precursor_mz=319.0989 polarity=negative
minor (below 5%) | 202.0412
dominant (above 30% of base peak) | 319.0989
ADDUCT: [M-H]-
CANDIDATE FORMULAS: C7H22Cl2N8S (-1.1 ppm), C11H21N4O3PS (-3.2 ppm), C18H13FN4O (-3.6 ppm); 32 CHNOPSFCl formulas within 5 ppm
FORMULA: C18H13FN4O
RDBE: 14
SMILES: Cc1ccccc1-c1noc(-c2cc(-c3ccc(F)cc3)n[nH]2)n1
INSTRUMENT: Orbitrap ID-X
COLLISION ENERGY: 20% (normalized)
